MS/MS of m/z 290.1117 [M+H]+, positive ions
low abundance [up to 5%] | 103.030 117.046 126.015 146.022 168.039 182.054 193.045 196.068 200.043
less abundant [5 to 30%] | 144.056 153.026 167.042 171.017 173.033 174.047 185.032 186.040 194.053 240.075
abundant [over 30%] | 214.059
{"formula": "C12H14F3N3O2", "fragments": "214.059 C9H7F3N3+; 194.053 C9H6F2N3+; 174.047 C9H5FN3+", "groups": "alcohol; methoxy; nitrile; pyridine; trifluoromethyl", "smiles": "COCC(O)CN(C)c1nc(C(F)(F)F)ccc1C#N", "instrument": "Bruker timsTOF Pro 2", "collision_energy": "40 eV", "ccs": "157.9"}
